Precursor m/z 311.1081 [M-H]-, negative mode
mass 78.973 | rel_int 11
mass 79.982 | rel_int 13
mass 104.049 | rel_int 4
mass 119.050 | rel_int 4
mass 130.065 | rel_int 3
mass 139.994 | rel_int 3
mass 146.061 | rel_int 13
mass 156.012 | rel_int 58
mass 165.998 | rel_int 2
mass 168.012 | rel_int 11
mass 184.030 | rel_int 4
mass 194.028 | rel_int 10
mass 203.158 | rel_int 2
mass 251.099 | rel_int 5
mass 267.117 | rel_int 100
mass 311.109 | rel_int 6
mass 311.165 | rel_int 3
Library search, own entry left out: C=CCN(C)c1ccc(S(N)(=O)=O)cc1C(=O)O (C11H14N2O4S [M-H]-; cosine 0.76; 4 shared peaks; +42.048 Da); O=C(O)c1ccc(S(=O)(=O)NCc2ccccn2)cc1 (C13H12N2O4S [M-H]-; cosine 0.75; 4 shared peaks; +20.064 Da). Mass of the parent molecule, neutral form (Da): 312.1144. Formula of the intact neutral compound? C14H20N2O4S. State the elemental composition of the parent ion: C14H19N2O4S-. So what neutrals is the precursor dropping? CO2 (carbon dioxide) to 267.117. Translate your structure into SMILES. NS(=O)(=O)c1ccc(N2CCCCCCC2)c(C(=O)O)c1. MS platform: Bruker timsTOF Pro 2. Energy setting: stepped 20/40/60 eV. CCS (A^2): 178.9.
